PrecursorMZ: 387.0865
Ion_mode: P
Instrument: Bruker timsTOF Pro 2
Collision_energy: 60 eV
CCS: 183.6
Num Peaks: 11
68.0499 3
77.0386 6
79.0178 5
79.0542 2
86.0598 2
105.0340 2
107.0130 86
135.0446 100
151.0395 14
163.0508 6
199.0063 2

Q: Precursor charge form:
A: [M+H]+
Q: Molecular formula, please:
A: C15H18N2O8S
Q: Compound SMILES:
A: NC(=O)COC(=O)C1CC(O)CN1S(=O)(=O)c1ccc2c(c1)OCCO2
